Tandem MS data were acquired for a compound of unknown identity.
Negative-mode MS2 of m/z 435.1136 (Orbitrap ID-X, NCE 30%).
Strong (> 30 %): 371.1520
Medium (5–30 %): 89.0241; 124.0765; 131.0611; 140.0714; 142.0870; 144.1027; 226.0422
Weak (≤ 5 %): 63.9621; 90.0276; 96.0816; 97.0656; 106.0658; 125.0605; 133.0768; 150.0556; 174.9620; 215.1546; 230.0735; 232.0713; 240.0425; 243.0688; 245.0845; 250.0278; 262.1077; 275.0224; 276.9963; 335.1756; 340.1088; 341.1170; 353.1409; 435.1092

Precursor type [M-H]-; M(neutral) = 435.1136 + 1.0073 = 436.1209 Da.
Got 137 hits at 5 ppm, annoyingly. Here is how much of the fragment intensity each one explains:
C15H20N10O2S2 -0.8 ppm, 94%
C15H26ClN6O3PS -1.0 ppm, 90%
C17H23F3N4O2S2 -1.3 ppm, 94%
C21H25ClN2O4S -3.4 ppm, 97%
Result: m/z 335.1756 explained (C21H23N2O2-, C21H25ClN2O4S); not explained (C15H20N10O2S2).
C21H25ClN2O4S was retained as the molecular formula: -3.4 ppm, RDBE 10, best fragment agreement.
Fragment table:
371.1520 C21H24ClN2O2-, loss of sulfur dioxide (O2S)
226.0422 C14H9ClN-, loss of C7H15NO4S
144.1027 C7H14NO2-, loss of C14H10ClNO2S
142.0870 C7H12NO2-, loss of C14H12ClNO2S
131.0611 C8H7N2-, loss of C13H17ClO4S
124.0765 C7H10NO-, loss of C14H14ClNO3S
97.0656 C6H9O-, loss of C15H15ClN2O3S
Candidate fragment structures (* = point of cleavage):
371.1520 *c1cc(Cl)ccc1C(NCCCCCCC(=O)O)c1ccccc1N(*)C
144.1027 *NCCCCCCC(=O)O
142.0870 *NCCCCCCC(=O)O
124.0765 *NCCCCCCC(*)=O
What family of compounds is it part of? Fatty acids and conjugates
Best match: Tianeptine (C21H25ClN2O4S), SMILES CN1c2ccccc2C(NCCCCCCC(=O)O)c2ccc(Cl)cc2S1(=O)=O
